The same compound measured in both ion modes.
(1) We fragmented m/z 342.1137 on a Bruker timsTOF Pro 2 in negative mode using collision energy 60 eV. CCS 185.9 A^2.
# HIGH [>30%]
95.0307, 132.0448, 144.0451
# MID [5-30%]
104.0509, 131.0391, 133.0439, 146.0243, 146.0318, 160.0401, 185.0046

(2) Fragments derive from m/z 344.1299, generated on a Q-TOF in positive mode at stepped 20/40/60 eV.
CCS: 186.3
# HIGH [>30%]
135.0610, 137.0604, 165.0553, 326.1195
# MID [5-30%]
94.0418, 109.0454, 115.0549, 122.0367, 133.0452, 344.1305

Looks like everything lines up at 343.1210 from 342.1137 as [M-H]-, 343.1226 from 344.1299 as [M+H]+ neutral.
Give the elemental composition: C19H18FNO4. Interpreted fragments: from the [M+H]+ precursor, 326.1195 C19H17FNO3+, 135.0610 C9H8F+, 122.0367 C7H6O2+, 109.0454 C7H6F+, 94.0418 C6H6O+. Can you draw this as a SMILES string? O=C(O)c1ccc(CNC(=O)C2(c3ccc(F)cc3)CC2)cc1OC.
